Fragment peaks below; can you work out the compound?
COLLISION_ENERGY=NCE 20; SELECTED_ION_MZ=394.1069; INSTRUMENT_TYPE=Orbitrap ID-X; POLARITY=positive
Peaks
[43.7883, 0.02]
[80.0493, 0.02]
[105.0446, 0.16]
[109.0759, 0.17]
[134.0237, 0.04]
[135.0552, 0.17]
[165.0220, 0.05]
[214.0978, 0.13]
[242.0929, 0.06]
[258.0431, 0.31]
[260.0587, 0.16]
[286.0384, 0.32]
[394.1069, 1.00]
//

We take [M+H]+, so the intact neutral weighs 394.1069 - 1.0073 = 393.0996 Da.
Taking C20H16ClN5O2 from the 78 candidates at 5 ppm (+0.9 ppm error, RDBE 15).
Going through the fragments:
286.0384 C14H9ClN3O2+, loss of C6H8N2
260.0587 C13H11ClN3O+, loss of C7H6N2O
258.0431 C13H9ClN3O+, loss of C7H8N2O
214.0978 C12H12N3O+, loss of C8H5ClN2O
135.0552 C7H7N2O+, loss of C13H10ClN3O
109.0759 C6H9N2+, loss of C14H8ClN3O2
105.0446 C6H5N2+, loss of C14H12ClN3O2
Conclusion: 1-{[5-(4-CHLOROPHENYL)-1,2,4-OXADIAZOL-3-YL]METHYL}-N-[(PYRIDIN-3-YL)METHYL]-1H-PYRROLE-2-CARBOXAMIDE, C20H16ClN5O2, c1cc(C(=O)NCc2cccnc2)n(Cc2noc(-c3ccc(Cl)cc3)n2)c1.
